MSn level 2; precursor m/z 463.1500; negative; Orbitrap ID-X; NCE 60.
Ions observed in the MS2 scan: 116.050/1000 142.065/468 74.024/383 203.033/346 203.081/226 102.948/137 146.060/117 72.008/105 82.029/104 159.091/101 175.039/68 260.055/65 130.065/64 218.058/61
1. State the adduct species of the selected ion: [M-H]-
2. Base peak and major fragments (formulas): 203.081 C11H11N2O2-; 203.033 C11H7O4-; 142.065 C10H8N-; 116.050 C8H6N-; 74.024 C2H4NO2-
3. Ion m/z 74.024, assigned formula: C2H4NO2-
4. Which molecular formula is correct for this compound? C25H24N2O7
5. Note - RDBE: 15
6. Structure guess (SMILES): COc1cc2oc(=O)c(CC(=O)NC(Cc3c[nH]c4ccccc34)C(=O)O)c(C)c2cc1OC
